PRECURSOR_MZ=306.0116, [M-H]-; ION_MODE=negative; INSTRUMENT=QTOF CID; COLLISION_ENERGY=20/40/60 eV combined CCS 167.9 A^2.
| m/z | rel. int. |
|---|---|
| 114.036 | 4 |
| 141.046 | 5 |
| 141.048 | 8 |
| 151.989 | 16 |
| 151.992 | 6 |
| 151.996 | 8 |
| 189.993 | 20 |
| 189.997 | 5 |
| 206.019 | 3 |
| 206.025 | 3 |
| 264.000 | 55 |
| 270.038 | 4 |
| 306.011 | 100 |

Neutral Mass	307.0182
Candidate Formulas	C9H11FN3O4PS (-1.0 ppm), C13H10ClN3O2S (+2.1 ppm), C8H10FN5O3S2 (-6.6 ppm), C16H6FN3OS (-8.7 ppm); 70 CHNOPSFCl formulas within 10 ppm
Formula	C13H10ClN3O2S
Fragments	264.000 C11H7ClN3OS-; 151.989 C7H3ClNO-; 114.036 C8H4N-
Neutral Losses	C2H2O (ketene) to 264.000
Smiles	CC(=O)Nc1nc(COc2ccc(C#N)c(Cl)c2)cs1
